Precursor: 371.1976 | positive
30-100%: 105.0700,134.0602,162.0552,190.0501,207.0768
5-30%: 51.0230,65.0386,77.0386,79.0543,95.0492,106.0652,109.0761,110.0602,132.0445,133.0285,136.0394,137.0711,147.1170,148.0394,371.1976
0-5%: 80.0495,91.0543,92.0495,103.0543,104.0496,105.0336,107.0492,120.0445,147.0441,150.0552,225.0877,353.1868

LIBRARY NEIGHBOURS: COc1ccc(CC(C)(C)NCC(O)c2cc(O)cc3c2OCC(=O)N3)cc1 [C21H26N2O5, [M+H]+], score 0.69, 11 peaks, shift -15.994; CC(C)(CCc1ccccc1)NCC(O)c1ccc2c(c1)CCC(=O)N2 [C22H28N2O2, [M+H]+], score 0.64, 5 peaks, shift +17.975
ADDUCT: [M+H]+
FORMULA: C21H26N2O4
FRAGMENTS: 207.0768 C10H11N2O3+; 190.0501 C10H8NO3+; 162.0552 C9H8NO2+; 134.0602 C8H8NO+; 105.0700 C8H9+
CLASS: Benzoxazinones
SMILES: Cc1ccccc1CC(C)(C)NCC(O)c1ccc(O)c2c1OCC(=O)N2
INSTRUMENT: Orbitrap ID-X, MSn scans merged into one pseudo-MS2
COLLISION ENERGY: merged NCE 20/30/40/60
